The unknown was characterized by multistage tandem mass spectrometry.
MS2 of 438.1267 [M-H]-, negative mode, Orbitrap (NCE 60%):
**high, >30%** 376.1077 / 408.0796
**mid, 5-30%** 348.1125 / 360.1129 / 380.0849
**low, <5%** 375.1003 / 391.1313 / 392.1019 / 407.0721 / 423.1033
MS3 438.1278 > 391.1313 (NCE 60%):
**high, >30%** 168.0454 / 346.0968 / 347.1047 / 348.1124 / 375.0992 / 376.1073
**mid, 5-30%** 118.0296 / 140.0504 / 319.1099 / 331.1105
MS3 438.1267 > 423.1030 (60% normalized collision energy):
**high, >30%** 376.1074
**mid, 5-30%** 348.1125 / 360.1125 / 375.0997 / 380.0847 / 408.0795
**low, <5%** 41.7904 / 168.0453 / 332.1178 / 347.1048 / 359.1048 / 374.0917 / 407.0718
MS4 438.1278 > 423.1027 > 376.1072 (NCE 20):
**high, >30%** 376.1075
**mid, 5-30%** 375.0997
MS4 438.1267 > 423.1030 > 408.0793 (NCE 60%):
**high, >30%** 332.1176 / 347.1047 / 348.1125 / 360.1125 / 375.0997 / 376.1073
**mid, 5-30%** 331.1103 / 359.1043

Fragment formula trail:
C26H20N3O2S- -(CH3S)-> C25H17N3O2-
C26H20N3O2S- -(CH3)-> C25H17N3O2S- -(CH3S)-> C24H14N3O2-
C26H20N3O2S- -(CH3)-> C25H17N3O2S- -(CH3)-> C24H14N3O2S-
Neutral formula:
C26H21N3O2S
Structure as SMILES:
COc1ccc2cc(-c3nc(-c4ccc([S+](C)[O-])cc4)[nH]c3-c3ccncc3)ccc2c1
